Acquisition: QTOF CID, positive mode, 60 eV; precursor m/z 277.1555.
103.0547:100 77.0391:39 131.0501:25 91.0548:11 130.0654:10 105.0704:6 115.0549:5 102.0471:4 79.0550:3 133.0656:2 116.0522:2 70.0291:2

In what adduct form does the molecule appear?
[M+H]+
Formulas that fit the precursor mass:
C15H20N2O3 (+3.0 ppm), C13H22F2N2S (+3.8 ppm), C9H21N6O2P (+6.7 ppm); 14 CHNOPSFCl formulas within 10 ppm
Neutral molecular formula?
C15H20N2O3
What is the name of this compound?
2-{3-[(2R)-2-methylmorpholin-4-yl]-3-oxopropyl}benzamide
Structure, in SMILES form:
C(Cc1ccccc1C(N)=O)C(=O)N1CCOC(C)C1
